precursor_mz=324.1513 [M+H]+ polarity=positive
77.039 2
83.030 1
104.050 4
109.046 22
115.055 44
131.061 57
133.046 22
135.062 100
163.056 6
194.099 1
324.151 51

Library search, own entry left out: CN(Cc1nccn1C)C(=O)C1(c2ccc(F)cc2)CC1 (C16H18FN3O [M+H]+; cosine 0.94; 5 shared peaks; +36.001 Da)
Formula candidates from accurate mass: C21H22ClN (-0.2 ppm), C19H18FN3O (+2.0 ppm), C8H21ClF3N7O (-2.5 ppm), C15H27Cl2NO2 (+6.6 ppm), C16H22FN3OS (-8.5 ppm); 35 CHNOPSFCl formulas within 10 ppm
Proposed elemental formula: C19H18FN3O
Which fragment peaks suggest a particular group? 109.046 = fluorobenzyl, 77.039 = phenyl
Tentative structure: CN(Cc1nc2ccccc2[nH]1)C(=O)C1(c2ccc(F)cc2)CC1
Library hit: N-[(1H-1,3-benzodiazol-2-yl)methyl]-1-(4-fluorophenyl)-N-methylcyclopropane-1-carboxamide
Instrument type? Bruker timsTOF Pro 2
Energy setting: stepped 20/40/60 eV
Collision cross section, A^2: 178.5
